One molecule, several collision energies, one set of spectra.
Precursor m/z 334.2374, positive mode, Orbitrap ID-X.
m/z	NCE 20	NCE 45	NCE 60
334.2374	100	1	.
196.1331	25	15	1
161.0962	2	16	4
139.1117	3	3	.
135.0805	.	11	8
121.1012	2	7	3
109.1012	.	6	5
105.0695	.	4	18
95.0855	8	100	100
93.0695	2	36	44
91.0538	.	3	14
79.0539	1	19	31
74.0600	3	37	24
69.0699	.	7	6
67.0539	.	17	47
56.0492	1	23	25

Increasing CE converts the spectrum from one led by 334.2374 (C20H32NO3+) to one led by 95.0855 (C7H11+).
Q: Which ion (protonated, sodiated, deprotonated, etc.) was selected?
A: [M+H]+
Q: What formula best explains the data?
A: C20H31NO3
Q: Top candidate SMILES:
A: C12(CCCC1NCC(O)COc1c(C)cccc1C)CCOCC2
